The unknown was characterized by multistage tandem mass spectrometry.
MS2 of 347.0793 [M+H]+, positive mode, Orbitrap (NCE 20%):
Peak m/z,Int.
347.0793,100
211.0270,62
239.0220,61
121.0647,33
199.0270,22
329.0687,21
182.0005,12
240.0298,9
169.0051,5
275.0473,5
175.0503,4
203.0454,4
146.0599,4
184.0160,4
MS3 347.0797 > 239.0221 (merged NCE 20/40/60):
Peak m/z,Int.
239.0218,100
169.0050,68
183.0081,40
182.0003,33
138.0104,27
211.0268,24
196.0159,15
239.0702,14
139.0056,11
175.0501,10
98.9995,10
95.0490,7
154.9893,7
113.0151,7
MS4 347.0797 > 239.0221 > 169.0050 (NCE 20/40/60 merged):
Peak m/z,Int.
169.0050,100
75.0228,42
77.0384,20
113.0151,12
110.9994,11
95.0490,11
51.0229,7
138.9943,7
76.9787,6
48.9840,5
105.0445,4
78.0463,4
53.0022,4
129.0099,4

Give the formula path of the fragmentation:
C17H16ClN2O4+ -(C7H8O)-> C10H8ClN2O3+
Question: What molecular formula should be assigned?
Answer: C17H15ClN2O4
Question: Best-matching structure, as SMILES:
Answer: Cc1ccc(OCC(=O)NN=Cc2cc3c(cc2Cl)OCO3)cc1
